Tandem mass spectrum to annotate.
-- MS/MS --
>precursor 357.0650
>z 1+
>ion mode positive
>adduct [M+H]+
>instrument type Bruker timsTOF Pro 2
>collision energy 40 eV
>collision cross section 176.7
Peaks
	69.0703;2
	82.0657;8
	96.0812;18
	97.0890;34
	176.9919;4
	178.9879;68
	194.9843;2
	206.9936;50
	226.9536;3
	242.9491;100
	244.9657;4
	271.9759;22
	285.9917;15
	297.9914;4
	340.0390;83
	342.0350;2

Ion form [M+H]+; neutral M computed as 357.0650 - 1.0073 = 356.0577.
Accurate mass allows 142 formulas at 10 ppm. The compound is C13H16ClF3N2O2S (+1.2 ppm, 5 rings plus double bonds).
What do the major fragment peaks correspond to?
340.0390 C13H14ClF3NO2S+, loss of ammonia (H3N)
271.9759 C8H6ClF3NO2S+, loss of C5H11N
242.9491 C7H3ClF3O2S+, loss of C6H14N2
97.0890 C6H11N+, loss of C7H6ClF3NO2S
96.0812 C6H10N+, loss of C7H7ClF3NO2S
Possible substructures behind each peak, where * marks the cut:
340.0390 *CC1CCN(S(=O)(=O)c2ccc(C(F)(F)F)cc2Cl)CC1
242.9491 *S(=O)(=O)c1ccc(C(F)(F)F)cc1Cl
97.0890 *CC1CCN(*)CC1
96.0812 *CC1CCN(*)CC1
Hence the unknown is NCC1CCN(S(=O)(=O)c2ccc(C(F)(F)F)cc2Cl)CC1, corresponding to C13H16ClF3N2O2S.
